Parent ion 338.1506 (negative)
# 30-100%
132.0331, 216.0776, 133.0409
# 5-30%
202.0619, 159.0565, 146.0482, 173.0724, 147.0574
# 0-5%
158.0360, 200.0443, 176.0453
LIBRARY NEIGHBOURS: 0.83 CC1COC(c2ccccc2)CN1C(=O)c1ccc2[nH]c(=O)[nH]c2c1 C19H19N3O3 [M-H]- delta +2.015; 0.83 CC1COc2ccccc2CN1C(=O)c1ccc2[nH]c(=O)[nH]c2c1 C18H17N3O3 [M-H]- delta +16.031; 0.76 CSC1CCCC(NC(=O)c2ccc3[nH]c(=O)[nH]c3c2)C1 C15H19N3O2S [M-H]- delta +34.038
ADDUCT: [M-H]-
FORMULA: C19H21N3O3
FRAGMENTS: 216.0776 C11H10N3O2-, 202.0619 C10H8N3O2-, 158.0360 C8H4N3O-, 133.0409 C7H5N2O-, 132.0331 C7H4N2O-
SMILES: COc1ccc(CCC(C)NC(=O)c2ccc3[nH]c(=O)[nH]c3c2)cc1
INSTRUMENT: Bruker timsTOF Pro 2
COLLISION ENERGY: 60 eV
CCS: 193.4
